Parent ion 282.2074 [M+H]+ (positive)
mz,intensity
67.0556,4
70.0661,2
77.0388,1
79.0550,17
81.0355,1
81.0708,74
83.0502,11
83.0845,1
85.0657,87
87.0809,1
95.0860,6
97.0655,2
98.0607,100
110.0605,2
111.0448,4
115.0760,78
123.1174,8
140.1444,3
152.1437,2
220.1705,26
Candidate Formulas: C16H27NO3 (+3.7 ppm), C14H29F2NS (+4.4 ppm), C14H24FN5 (-5.2 ppm), C9H24FN7O2 (+9.1 ppm), C11H25F2N5O (-9.2 ppm); 9 CHNOPSFCl formulas within 10 ppm
Formula: C16H27NO3
Fragments: 220.1705 C14H22NO+; 123.1174 C9H15+; 115.0760 C6H11O2+; 98.0607 C5H8NO+; 85.0657 C5H9O+; 83.0502 C5H7O+; 81.0708 C6H9+; 79.0550 C6H7+
Rdbe: 4
Smiles: COC1(C(=O)NC2CC2C2CCCCC2)CCOCC1
Instrument: Bruker timsTOF Pro 2
Collision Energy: 40 eV
Ccs: 173.5
